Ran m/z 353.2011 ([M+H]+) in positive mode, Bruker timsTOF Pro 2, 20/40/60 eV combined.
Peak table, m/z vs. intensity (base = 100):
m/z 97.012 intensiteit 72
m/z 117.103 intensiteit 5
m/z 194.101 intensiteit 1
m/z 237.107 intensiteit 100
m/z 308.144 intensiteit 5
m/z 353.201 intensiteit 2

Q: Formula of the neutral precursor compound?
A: C17H28N4O2S
Q: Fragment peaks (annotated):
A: 308.144 C15H22N3O2S+, 237.107 C12H17N2OS+, 117.103 C5H13N2O+, 97.012 C5H5S+
Q: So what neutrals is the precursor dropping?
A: C2H7N (dimethylamine or ethylamine) to 308.144
Q: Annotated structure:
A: CC(NC(=O)NCC1CCN(Cc2cccs2)CC1)C(=O)N(C)C
